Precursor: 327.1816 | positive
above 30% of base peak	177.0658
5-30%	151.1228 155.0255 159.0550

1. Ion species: [M+H]+
2. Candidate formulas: C18H22N4O2 (+0.1 ppm), C14H27FO7 (+0.7 ppm), C18H30OS2 (+1.6 ppm); 18 CHNOPSFCl formulas within 5 ppm
3. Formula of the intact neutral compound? C18H22N4O2
4. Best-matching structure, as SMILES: Cc1cc(C(=O)N2CCCC(C(=O)NC3CC3)C2)c2[nH]ncc2c1
5. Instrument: Orbitrap ID-X
6. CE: 30% (normalized)
